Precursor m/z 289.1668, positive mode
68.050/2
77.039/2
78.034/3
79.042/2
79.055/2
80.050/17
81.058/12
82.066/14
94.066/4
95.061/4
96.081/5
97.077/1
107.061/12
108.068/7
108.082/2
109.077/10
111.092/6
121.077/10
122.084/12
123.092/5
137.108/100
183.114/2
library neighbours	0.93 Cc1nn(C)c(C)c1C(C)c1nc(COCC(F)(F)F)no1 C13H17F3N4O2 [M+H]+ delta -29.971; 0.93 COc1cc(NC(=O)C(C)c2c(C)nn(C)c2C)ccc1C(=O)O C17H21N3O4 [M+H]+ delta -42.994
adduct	[M+H]+
neutral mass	288.1586
formula	C15H20N4O2
fragments	137.108 C8H13N2+, 122.084 C7H10N2+, 121.077 C7H9N2+, 109.077 C6H9N2+, 107.061 C6H7N2+, 82.066 C5H8N+, 81.058 C5H7N+, 80.050 C5H6N+
smiles	Cc1nn(C)c(C)c1C(C)C(=O)Nc1cnccc1CO
instrument	Bruker timsTOF Pro 2
collision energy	60 eV
